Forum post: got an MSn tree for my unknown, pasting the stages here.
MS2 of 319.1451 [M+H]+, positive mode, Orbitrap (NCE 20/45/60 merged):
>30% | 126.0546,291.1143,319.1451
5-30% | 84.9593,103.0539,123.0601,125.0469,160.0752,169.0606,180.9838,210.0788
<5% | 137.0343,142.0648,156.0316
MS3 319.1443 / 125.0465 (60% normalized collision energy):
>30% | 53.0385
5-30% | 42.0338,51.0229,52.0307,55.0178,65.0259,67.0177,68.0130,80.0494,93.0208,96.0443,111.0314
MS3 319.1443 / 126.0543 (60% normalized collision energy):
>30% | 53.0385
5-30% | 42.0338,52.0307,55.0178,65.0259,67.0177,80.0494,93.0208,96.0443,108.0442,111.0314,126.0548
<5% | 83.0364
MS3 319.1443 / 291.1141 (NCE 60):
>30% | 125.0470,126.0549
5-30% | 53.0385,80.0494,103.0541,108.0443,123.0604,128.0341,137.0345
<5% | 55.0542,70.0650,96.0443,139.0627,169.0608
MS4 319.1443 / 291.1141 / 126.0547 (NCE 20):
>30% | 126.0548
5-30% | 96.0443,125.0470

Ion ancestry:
C17H20FN2O3+, minus C11H13FNO gives C6H7NO2+
C17H20FN2O3+, minus C11H12FNO gives C6H8NO2+
C17H20FN2O3+, minus C2H4 gives C15H16FN2O3+, minus C9H8FNO gives C6H8NO2+
Formula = C17H19FN2O3
Smiles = CCOc1cn(C)c(C(=O)NCCc2ccc(F)cc2)cc1=O
